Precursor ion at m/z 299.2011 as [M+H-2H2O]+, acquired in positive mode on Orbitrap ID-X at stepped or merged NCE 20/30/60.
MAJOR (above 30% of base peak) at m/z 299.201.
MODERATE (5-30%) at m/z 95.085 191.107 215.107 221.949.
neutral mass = 334.2144
formula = C20H30O4
fragments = 215.107 C14H15O2+; 191.107 C12H15O2+; 95.085 C7H11+
smiles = CC1(C(=O)O)CCCC2(C)C3=CCC4CC3(CCC12)CC4(O)CO
name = ent-16beta,17-Dihydroxy-9(11)-kauren-19-oic acid
main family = Rhizophoraceae
